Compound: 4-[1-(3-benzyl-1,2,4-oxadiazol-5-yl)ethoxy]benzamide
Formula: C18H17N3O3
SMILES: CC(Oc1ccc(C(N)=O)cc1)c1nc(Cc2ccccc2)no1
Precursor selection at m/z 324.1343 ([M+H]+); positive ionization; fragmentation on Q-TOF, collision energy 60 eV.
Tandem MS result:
65.039 120 C5H5+
75.023 124 C6H3+
77.039 269 C6H5+
91.055 999 C7H7+
93.034 221 C6H5O+
95.050 86 C6H7O+
103.018 251 C7H3O+
106.066 105 C7H8N+
117.058 83 C8H7N+
119.049 48 C8H7O+
121.029 336 C7H5O2+
131.061 51 C8H7N2+
CCS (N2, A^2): 171.5
